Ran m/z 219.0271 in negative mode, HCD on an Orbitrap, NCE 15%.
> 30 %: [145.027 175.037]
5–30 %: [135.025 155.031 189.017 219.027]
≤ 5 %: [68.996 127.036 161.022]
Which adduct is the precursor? [M-H]-. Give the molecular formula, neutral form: C9H7F3O3. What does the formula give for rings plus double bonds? 5. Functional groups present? carboxylic acid; methoxy; benzene ring; trifluoromethyl. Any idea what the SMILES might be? COc1cc(C(F)(F)F)ccc1C(=O)O.
